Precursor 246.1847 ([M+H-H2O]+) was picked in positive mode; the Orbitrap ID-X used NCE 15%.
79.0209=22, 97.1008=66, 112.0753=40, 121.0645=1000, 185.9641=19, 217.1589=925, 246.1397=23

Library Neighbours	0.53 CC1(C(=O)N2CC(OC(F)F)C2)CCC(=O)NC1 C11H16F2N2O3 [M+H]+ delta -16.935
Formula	C16H25NO2
Precursor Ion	C16H24NO+
Name	Emixustat
Smiles	NCCC(O)c1cccc(OCC2CCCCC2)c1
